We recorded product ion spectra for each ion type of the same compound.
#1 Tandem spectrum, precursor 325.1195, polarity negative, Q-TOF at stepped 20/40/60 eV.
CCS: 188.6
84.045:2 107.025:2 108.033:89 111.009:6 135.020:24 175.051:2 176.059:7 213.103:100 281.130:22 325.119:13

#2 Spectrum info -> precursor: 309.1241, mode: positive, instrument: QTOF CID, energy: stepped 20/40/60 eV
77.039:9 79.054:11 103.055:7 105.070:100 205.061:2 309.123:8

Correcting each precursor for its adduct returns 326.1268 from 325.1195 as [M-H]-; 326.1274 from 309.1241 as [M+H-H2O]+.
{"formula": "C18H18N2O4", "fragments": "from the [M+H-H2O]+ precursor, 105.070 C8H9+, 103.055 C8H7+, 79.054 C6H7+, 77.039 C6H5+", "smiles": "Cc1ccc(Cn2cccc(NC(=O)C3CC3C(=O)O)c2=O)cc1"}
